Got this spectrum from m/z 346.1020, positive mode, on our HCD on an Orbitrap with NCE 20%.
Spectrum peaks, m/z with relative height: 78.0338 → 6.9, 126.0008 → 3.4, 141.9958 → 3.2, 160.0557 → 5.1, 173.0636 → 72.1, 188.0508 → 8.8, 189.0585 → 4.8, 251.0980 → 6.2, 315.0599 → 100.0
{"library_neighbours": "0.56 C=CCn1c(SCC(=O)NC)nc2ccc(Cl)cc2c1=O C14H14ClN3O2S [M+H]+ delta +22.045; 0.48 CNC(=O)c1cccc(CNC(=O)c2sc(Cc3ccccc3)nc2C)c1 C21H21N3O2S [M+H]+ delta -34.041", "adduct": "[M+H]+", "candidate_formulas": "C17H16FN3O2S (0.0 ppm), C10H24N3O4PS2 (+0.4 ppm), C15H10F3N7 (-0.7 ppm), C11H22Cl2FN5S (-2.8 ppm); 42 CHNOPSFCl formulas within 5 ppm", "formula": "C17H16FN3O2S", "groups": "secondary amine, benzene ring, pyridine, aryl fluoride", "smiles": "n1cccc(S(=O)(=O)n2cc(CNC)cc2-c2ccccc2F)c1", "name": "Vonoprazan"}
